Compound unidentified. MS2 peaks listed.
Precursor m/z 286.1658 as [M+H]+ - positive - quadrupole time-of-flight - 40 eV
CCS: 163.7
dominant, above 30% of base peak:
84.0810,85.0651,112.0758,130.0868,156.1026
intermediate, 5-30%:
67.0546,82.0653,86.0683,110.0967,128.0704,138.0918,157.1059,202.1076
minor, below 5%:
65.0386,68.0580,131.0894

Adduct [M+H]+ -> M = 286.1658 - 1.0073 = 285.1585 Da
Filtering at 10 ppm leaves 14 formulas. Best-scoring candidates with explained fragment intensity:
C15H19N5O -1.5 ppm, 63%
C14H23NO5 +3.2 ppm, 95%
C12H20FN5O2 -5.5 ppm, 93%
C13H24N3O2P -7.3 ppm, 93%
C15H24FNOS +7.9 ppm, 65%
Best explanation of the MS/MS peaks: C14H23NO5 (+3.2 ppm, RDBE 4).
So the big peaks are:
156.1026 C8H14NO2+, loss of C6H10O3
130.0868 C6H12NO2+, loss of C8H12O3
112.0758 C6H10NO+, loss of C8H14O4
85.0651 C5H9O+, loss of C9H15NO4
84.0810 C5H10N+, loss of C9H14O5
Structural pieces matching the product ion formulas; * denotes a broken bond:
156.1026 *OC(C)C(=O)N1CCC(*)(C)C1
130.0868 *N1CCC(C)(C(=O)O)C1
85.0651 *CC1CCCO1
84.0810 *N1CCC(*)(C)C1
Best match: 3-methyl-1-{2-[(oxolan-2-yl)methoxy]propanoyl}pyrrolidine-3-carboxylic acid (C14H23NO5), SMILES C1(COC(C)C(=O)N2CCC(C)(C(=O)O)C2)CCCO1
